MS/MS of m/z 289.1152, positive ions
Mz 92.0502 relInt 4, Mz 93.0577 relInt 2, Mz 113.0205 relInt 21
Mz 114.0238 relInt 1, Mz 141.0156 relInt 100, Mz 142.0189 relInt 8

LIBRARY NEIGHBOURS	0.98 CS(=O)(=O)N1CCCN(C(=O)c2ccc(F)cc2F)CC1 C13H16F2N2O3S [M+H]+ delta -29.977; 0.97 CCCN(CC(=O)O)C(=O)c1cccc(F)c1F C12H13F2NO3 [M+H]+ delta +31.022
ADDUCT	[M+H]+
NEUTRAL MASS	288.1074
CANDIDATE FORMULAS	C11H20N4OS2 (+0.2 ppm), C16H14F2N2O (+1.7 ppm), C8H13FN8O3 (-5.3 ppm), C19H13FN2 (+5.7 ppm), C9H17N6O3P (-7.1 ppm); 36 CHNOPSFCl formulas within 10 ppm
FORMULA	C16H14F2N2O
RDBE	10
SMILES	O=C(c1cc(F)ccc1F)N(Cc1ccccn1)C1CC1
NAME	N-cyclopropyl-2,5-difluoro-N-[(pyridin-2-yl)methyl]benzamide
INSTRUMENT	Bruker timsTOF Pro 2
COLLISION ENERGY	40 eV
CCS	160.3
